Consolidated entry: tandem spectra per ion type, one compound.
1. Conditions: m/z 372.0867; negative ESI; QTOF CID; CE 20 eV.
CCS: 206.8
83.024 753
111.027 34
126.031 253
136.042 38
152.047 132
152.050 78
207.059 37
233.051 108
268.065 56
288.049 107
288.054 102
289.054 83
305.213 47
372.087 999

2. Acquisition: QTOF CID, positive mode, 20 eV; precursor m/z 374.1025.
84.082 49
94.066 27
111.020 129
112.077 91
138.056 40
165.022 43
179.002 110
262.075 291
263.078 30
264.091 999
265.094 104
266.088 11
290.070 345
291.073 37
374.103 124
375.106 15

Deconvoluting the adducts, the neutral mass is 373.0940 from 372.0867 as [M-H]-, 373.0952 from 374.1025 as [M+H]+.
Formula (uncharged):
C17H16ClN5O3
Main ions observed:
from the [M+H]+ precursor, 290.070 C14H13ClN3O2+, 264.091 C13H15ClN3O+, 262.075 C13H13ClN3O+, 179.002 C8H4ClN2O+, 111.020 C4H3N2O2+
Which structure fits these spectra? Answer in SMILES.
c1cc(Cl)ccc1-c1noc(C2CCCN(C(=O)Nc3ccon3)C2)n1
